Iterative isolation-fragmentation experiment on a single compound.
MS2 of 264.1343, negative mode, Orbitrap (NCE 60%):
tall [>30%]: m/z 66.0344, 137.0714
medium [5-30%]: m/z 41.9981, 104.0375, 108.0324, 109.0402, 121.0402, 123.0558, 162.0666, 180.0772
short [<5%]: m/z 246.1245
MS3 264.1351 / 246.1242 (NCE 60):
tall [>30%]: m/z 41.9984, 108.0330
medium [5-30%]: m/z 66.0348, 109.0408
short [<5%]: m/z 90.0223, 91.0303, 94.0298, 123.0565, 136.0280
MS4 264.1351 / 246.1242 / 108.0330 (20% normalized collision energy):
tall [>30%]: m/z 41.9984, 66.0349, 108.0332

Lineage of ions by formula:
C13H18N3O3-, minus H2O gives C13H16N3O2-, minus C8H12NO gives C5H4N2O-
- What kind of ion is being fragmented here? [M-H]-
- Elemental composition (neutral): C13H19N3O3
- SMILES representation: CN(CC1(O)CCCC1)C(=O)c1cc(C(N)=O)c[nH]1
